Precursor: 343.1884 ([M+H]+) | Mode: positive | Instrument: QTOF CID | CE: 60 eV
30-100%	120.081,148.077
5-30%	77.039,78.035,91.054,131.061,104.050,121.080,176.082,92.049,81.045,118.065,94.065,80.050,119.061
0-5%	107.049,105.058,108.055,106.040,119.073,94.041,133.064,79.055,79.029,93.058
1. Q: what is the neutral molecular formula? C17H22N6O2
2. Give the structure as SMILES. Cc1nc(C2CCCN(C(=O)c3ccc(N4CCCC4)nn3)C2)no1
